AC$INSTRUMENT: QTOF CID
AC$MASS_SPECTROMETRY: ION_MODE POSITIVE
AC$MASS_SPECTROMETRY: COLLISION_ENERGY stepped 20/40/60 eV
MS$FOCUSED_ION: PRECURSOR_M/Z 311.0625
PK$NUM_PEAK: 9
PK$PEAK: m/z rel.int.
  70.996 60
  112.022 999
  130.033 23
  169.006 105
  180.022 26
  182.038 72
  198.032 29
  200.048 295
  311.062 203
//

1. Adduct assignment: [M+H]+
2. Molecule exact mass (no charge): 310.0543
3. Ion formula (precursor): C14H16ClN2O2S+
4. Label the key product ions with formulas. 200.048 C9H11ClNO2+, 182.038 C9H9ClNO+, 112.022 C5H6NS+
5. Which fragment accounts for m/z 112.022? C5H6NS+
6. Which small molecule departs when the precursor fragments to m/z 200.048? C5H5NS
7. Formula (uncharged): C14H15ClN2O2S
8. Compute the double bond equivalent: 8
9. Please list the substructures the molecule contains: carboxylic acid; tertiary amine; benzene ring; thiazole; aryl chloride
10. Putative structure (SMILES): Cc1ncc(CN(C)Cc2c(Cl)cccc2C(=O)O)s1
